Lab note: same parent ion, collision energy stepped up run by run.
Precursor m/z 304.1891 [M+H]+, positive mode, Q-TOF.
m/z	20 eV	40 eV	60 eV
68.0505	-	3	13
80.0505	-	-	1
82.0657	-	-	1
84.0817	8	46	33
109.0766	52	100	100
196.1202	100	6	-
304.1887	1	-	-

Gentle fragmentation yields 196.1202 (C8H14N5O+) as the main ion, while stronger fragmentation makes 109.0766 (C6H9N2+) the main ion.
FORMULA: C14H21N7O
SMILES: Cc1n[nH]c(C)c1CN1CCCC(n2cnc(C(N)=O)n2)C1
